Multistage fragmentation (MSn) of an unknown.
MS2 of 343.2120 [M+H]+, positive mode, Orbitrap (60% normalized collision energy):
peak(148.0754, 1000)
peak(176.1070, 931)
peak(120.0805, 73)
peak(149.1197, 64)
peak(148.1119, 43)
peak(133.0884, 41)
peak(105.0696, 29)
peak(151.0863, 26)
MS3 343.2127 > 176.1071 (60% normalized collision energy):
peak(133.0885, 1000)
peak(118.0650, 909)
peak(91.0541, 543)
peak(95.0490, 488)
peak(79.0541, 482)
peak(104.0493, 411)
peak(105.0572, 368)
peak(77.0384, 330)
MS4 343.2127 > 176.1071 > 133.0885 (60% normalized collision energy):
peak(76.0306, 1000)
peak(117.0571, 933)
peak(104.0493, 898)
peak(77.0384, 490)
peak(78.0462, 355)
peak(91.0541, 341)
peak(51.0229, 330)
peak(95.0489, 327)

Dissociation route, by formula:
C19H27N4O2+ -(C8H13N3O)-> C11H14NO+ -(C2H3O)-> C9H11N+
Question: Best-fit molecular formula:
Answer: C19H26N4O2
Question: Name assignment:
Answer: 3-{1-[4-(DIETHYLAMINO)BENZOYL]PIPERIDIN-4-YL}-1,2-OXAZOL-5-AMINE
Question: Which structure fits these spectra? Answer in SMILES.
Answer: CCN(CC)c1ccc(C(=O)N2CCC(c3cc(N)on3)CC2)cc1
